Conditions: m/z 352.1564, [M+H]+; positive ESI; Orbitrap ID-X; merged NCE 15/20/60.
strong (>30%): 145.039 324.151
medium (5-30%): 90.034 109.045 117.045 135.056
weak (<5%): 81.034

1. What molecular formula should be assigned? C19H18FN5O
2. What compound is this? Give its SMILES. O=C(c1cccc(-n2cnnn2)c1)N1CCCC1Cc1ccc(F)cc1
